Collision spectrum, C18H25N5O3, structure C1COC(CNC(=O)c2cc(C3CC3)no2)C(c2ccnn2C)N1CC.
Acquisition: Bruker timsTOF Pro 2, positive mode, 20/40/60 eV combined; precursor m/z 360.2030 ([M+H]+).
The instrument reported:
360.204: 100
126.092: 92
125.071: 65
289.130: 65
208.145: 53
196.145: 39
72.081: 35
264.135: 32
CCS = 192.3
